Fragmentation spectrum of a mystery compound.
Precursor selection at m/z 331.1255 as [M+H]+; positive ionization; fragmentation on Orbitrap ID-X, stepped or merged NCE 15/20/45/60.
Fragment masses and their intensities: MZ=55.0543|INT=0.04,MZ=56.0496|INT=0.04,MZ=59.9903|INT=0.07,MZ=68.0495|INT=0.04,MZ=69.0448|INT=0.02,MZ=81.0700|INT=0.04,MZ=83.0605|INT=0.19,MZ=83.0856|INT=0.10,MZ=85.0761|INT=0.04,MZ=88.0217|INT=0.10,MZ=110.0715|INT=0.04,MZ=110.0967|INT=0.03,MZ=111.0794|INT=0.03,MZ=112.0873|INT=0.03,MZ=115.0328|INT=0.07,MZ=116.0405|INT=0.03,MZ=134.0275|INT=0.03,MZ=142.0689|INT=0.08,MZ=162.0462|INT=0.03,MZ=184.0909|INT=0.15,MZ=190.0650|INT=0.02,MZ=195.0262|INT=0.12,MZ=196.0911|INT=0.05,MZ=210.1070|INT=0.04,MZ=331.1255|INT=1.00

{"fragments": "184.0909 C8H14N3S+, 88.0217 C3H6NS+, 83.0605 C4H7N2+", "formula": "C13H22N4O2S2", "groups": "aniline nitrogen, sulfonamide, piperazine", "smiles": "CS(=O)(=O)N1CCN(c2nc(C3CCCCC3)ns2)CC1"}
